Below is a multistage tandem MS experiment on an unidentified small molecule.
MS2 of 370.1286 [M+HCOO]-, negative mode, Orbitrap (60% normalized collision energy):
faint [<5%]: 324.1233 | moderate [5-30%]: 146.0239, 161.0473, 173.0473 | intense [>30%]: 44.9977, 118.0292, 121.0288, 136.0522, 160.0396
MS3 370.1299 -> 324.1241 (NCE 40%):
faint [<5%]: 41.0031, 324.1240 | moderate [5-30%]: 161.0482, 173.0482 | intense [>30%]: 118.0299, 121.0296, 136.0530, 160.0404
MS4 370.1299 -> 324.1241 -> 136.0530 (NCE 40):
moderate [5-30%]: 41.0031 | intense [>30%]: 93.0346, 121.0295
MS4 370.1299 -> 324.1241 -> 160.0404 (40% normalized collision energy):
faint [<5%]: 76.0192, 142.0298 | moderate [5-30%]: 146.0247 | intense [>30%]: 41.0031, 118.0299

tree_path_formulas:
C20H20NO6- -(CH2O2)-> C19H18NO4- -(C11H10NO2)-> C8H8O2-
C20H20NO6- -(CH2O2)-> C19H18NO4- -(C10H12O2)-> C9H6NO2-
1. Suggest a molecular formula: C19H19NO4
2. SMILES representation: COc1ccc(CCNc2cc(=O)oc3ccccc23)cc1OC
